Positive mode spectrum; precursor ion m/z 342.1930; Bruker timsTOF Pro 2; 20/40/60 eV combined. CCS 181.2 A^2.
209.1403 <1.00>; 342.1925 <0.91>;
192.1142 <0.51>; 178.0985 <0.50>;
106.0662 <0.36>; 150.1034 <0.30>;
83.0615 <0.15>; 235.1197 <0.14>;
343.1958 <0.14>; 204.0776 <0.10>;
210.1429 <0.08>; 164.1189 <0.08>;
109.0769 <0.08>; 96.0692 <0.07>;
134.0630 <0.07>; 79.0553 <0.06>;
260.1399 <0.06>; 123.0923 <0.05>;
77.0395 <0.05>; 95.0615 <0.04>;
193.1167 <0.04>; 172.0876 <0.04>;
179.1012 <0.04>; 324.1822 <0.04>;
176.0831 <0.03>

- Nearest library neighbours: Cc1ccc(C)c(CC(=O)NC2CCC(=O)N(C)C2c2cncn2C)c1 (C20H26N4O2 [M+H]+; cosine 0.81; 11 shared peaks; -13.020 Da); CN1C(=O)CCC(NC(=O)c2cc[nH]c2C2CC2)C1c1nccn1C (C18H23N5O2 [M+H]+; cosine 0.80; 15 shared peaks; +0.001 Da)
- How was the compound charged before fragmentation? [M+H]+
- Determine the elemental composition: C18H23N5O2
- Deduced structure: CN1C(=O)CCC(NC(=O)c2[nH]ccc2C2CC2)C1c1nccn1C
